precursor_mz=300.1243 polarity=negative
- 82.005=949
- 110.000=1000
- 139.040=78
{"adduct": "[M-H]-", "neutral_mass": "301.1314", "candidate_formulas": "C17H19NO4 (+0.6 ppm), C15H21F2NOS (+1.3 ppm), C9H23N3O6S (+2.7 ppm); 15 CHNOPSFCl formulas within 5 ppm", "formula": "C17H19NO4", "fragments": "139.040 C7H7O3-, 110.000 C5H2O3-, 82.005 C4H2O2-", "groups": "amide, benzene ring", "smiles": "CCOc1coc(C(=O)NCCCc2ccccc2)cc1=O", "instrument": "Orbitrap ID-X", "collision_energy": "NCE 60"}
